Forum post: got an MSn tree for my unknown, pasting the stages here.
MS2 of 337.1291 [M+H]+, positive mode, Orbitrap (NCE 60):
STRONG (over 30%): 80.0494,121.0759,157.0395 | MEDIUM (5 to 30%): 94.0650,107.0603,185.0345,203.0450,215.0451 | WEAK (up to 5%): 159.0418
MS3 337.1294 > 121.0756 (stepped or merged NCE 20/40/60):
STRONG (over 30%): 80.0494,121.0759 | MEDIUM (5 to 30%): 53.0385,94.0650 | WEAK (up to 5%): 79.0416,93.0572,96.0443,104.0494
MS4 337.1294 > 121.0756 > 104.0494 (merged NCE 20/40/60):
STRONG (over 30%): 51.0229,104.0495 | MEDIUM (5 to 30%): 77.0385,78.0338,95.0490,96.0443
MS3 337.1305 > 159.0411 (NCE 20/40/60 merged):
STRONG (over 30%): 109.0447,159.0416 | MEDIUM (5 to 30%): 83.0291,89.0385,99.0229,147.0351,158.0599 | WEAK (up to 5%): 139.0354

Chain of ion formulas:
C18H17N4O3+ -(C11H8N2O3)-> C7H9N2+ -(H3N)-> C7H6N+
formula: C18H16N4O3
smiles: CN(Cc1ccncc1)C(=O)c1cn[nH]c1-c1ccc2c(c1)OCO2
